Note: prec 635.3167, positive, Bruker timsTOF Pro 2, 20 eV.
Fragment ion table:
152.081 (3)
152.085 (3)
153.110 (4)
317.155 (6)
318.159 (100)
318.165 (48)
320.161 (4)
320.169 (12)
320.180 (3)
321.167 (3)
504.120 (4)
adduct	[2M+H]+
formula	C17H20FN3O2
smiles	C1CC(CNC(=O)Cc2cc(C)[nH]n2)C(c2ccc(F)cc2)O1
